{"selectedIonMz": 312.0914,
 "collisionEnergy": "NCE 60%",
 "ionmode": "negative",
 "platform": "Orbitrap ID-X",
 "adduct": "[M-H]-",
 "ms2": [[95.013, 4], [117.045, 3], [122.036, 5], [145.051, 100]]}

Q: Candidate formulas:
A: C12H13F2N5O3 (+0.1 ppm), C15H15N5OS (-3.4 ppm), C15H21ClNO2P (-3.7 ppm), C11H17F2NO7 (+4.4 ppm); 23 CHNOPSFCl formulas within 5 ppm
Q: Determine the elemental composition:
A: C15H15N5OS
Q: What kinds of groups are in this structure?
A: amide; thiophene; pyrazole
Q: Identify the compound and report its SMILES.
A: O=C(Cc1ccsc1)NCCn1ccc(-c2cnccn2)n1
